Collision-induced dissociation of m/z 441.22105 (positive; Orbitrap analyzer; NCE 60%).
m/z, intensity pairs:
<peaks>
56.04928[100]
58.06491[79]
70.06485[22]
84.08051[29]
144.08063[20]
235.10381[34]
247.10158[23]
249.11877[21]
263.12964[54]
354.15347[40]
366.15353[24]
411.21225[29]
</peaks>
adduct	[M+H]+
formula	C23H26F2N6O
class	Organonitrogen compounds / Amines
smiles	N#Cc1ccnc(Nc2cc(C3CCN(C4COC4)CC3)cc(N3CCC(F)(F)C3)n2)c1
